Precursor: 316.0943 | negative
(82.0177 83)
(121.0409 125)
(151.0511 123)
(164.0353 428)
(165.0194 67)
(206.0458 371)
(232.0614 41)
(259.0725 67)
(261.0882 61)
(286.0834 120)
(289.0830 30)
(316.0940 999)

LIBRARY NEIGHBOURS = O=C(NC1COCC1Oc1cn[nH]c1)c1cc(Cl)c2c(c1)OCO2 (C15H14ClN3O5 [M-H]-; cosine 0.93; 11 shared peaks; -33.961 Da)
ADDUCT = [M-H]-
NEUTRAL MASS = 317.1012
FORMULA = C15H15N3O5
FRAGMENTS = 206.0458 C10H8NO4-; 164.0353 C8H6NO3-; 121.0409 C6H5N2O-
SMILES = O=C(NC1COCC1Oc1cn[nH]c1)c1ccc2c(c1)OCO2
INSTRUMENT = Bruker timsTOF Pro 2
COLLISION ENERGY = 20 eV
CCS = 173.5
